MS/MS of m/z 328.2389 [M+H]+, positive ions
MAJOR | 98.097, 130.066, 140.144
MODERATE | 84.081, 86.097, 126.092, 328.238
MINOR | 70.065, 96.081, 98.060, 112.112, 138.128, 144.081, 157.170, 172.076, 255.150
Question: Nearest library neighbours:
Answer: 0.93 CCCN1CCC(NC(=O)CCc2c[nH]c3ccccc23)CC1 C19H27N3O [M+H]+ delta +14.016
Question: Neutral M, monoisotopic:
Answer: 327.2311
Question: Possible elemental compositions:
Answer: C20H29N3O (+1.7 ppm), C10H27F2N9O (+2.9 ppm), C15H29F4N3 (+5.7 ppm), C13H26FN9 (+6.4 ppm); 11 CHNOPSFCl formulas within 10 ppm
Question: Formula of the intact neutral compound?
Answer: C20H29N3O
Question: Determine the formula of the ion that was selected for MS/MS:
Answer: C20H30N3O+
Question: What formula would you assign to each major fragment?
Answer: 140.144 C9H18N+; 130.066 C9H8N+; 98.097 C6H12N+
Question: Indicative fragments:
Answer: 130.066 = indolylmethyl (quinolinium); 84.081 = tetrahydropyridinium (piperidine type)
Question: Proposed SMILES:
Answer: CCCCN1CCC(NC(=O)CCc2c[nH]c3ccccc23)CC1
Question: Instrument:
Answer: Bruker timsTOF Pro 2
Question: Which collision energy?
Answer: 40 eV
Question: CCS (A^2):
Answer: 177.7
